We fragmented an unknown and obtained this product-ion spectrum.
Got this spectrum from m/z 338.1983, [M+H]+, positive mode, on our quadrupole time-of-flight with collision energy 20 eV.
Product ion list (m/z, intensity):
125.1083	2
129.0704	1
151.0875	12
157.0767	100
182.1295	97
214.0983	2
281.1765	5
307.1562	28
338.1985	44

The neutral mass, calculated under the [M+H]+ assumption, is 338.1983 - 1.0073 = 337.1910 Da.
Accurate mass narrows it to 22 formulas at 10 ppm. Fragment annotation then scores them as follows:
C16H24FN5O2 -1.1 ppm, 85%
C19H23N5O +2.3 ppm, 99%
C17H28N3O2P -2.6 ppm, 85%
C16H27N5OS -7.7 ppm, 85%
C19H23N5O (+2.3 ppm, RDBE 11) gives the best fit to the product ions.
Going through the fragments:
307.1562 C18H19N4O+, loss of methylamine (CH5N)
182.1295 C9H16N3O+, loss of C10H8N2
157.0767 C10H9N2+, loss of C9H15N3O
151.0875 C8H11N2O+, loss of C11H13N3
Interpreted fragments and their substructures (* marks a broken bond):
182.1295 *N(C)C(=O)c1cc(C(C)C)nn1C
157.0767 *Cc1cc(-c2ccccc2)[nH]n1
151.0875 *C(=O)c1cc(C(C)C)nn1C
Note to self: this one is n1[nH]c(-c2ccccc2)cc1CN(C)C(=O)c1cc(C(C)C)nn1C, C19H23N5O.
